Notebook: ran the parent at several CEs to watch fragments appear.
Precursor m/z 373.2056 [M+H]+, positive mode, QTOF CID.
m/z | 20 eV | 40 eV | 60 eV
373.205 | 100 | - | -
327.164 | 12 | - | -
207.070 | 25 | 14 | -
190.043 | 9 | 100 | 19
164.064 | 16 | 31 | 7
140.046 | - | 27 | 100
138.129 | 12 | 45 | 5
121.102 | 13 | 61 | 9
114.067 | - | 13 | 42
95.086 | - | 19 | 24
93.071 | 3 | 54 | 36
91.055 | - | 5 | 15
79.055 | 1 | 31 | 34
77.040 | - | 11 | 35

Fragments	327.164 C15H21F2N4O2+; 207.070 C6H9F2N4O2+; 190.043 C6H6F2N3O2+; 164.064 C5H8F2N3O+; 138.129 C9H16N+; 114.067 C4H8N3O+; 95.086 C7H11+
Formula	C17H26F2N4O3
Smiles	CCOC1CC(NC(=O)Nc2cc(OC(F)F)n(C)n2)C12CCCCC2
